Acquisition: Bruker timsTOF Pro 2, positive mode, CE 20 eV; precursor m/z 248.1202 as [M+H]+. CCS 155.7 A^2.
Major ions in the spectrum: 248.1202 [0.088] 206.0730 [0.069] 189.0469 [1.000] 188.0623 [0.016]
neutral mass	247.1121
candidate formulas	C15H18ClN (+0.6 ppm), C11H19FNO2P (-3.3 ppm), C13H14FN3O (+3.4 ppm), C6H11F2N9 (+9.6 ppm); 11 CHNOPSFCl formulas within 10 ppm
formula	C13H14FN3O
groups	amide; benzene ring; pyrazole; aryl fluoride
smiles	CC(C)NC(=O)c1ccn(-c2ccccc2F)n1
name	1-(2-fluorophenyl)-N-(propan-2-yl)-1H-pyrazole-3-carboxamide
